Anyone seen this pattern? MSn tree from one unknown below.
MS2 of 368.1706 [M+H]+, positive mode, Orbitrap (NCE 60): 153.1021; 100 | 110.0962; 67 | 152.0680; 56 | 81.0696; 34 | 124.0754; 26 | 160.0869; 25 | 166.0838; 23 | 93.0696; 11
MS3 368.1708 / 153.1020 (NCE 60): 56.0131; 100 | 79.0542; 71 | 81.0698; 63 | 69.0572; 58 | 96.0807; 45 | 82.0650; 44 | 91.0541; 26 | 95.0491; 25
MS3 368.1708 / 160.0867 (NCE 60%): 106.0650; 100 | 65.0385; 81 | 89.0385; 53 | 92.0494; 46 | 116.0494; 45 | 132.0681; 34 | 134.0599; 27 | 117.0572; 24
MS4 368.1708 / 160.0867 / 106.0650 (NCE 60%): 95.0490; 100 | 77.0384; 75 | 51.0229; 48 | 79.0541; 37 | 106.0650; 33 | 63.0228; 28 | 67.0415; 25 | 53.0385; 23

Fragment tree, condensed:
C19H22N5O3+, minus C11H9N3O2 gives C8H13N2O+
C19H22N5O3+, minus C10H12N2O3 gives C9H10N3+, minus C2H2N2 gives C7H8N+
Formula: C19H21N5O3
Smiles: O=C(CN1C(=O)NC2(CCCCC2)C1=O)Nc1cccc(-c2cn[nH]c2)c1
